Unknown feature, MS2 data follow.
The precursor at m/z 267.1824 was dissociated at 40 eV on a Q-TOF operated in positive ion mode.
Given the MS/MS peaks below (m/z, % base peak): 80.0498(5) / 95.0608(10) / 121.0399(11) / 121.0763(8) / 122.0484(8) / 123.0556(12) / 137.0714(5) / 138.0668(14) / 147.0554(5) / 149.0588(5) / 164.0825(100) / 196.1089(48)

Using [M+H]+, the arithmetic 267.1824 - 1.0073 gives 266.1751 Da for M.
A 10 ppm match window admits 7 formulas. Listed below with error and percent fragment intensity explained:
C10H23FN4O3 -1.1 ppm, 0%
C11H27N2O3P -3.0 ppm, 0%
C13H22N4O2 +3.2 ppm, 94%
C8H23ClN8 +6.4 ppm, 57%
C12H26O6 +8.2 ppm, 0%
We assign C13H22N4O2, which fits the MS/MS peaks best (+3.2 ppm; RDBE = 5).
Fragment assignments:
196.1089 C9H14N3O2+, loss of C4H9N
164.0825 C8H10N3O+, loss of C5H13NO
138.0668 C6H8N3O+, loss of C7H15NO
123.0556 C6H7N2O+, loss of C7H16N2O
122.0484 C6H6N2O+, loss of C7H17N2O
121.0763 C7H9N2+, loss of C6H14N2O2
121.0399 C6H5N2O+, loss of C7H18N2O
95.0608 C5H7N2+, loss of C8H16N2O2
80.0498 C5H6N+, loss of C8H17N3O2
Compound: COCCn1nc(C)c(NC(=O)N2CC(C)C2)c1C; Formula: C13H22N4O2
